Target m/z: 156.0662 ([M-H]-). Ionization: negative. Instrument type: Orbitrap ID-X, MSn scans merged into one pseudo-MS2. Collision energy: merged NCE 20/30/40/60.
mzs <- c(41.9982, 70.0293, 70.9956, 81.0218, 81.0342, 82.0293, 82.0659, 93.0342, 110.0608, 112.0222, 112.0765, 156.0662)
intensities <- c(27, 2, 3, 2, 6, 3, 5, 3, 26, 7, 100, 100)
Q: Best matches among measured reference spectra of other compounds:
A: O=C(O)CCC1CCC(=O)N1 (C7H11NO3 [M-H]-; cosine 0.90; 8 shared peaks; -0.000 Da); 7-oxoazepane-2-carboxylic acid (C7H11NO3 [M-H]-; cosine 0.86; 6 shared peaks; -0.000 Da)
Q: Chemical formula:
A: C7H11NO3
Q: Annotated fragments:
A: 112.0765 C6H10NO-, 110.0608 C6H8NO-, 82.0659 C5H8N-, 81.0342 C5H5O-, 41.9982 CNO-
Q: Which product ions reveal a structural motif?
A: 41.9982 = cyanate
Q: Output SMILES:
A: O=C(O)CC1CCC(=O)NC1
